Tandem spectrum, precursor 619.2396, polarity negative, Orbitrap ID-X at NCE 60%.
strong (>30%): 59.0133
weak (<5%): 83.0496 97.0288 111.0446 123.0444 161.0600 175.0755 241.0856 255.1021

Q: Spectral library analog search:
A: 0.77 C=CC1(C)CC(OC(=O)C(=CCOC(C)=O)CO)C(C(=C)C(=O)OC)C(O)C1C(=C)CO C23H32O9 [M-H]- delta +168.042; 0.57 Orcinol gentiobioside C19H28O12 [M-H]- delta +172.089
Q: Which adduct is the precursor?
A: [M+HCOO]-
Q: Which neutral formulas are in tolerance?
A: C30H38O11 (0.0 ppm), C24H39N4O10P (+1.8 ppm), C27H39FO12 (-2.0 ppm); 268 CHNOPSFCl formulas within 5 ppm
Q: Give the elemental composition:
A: C30H38O11
Q: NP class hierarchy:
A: Terpenoids / Triterpenoids / Limonoids
Q: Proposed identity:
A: Isochuanliansu
Q: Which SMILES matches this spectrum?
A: CC(=O)OC1CC(O)C23COC(O)C1(C)C2CC(O)C1(C)C2C(=O)CC(c4ccoc4)C2(C)C(OC(C)=O)C(=O)C13
Q: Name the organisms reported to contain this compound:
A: Melia azedarach
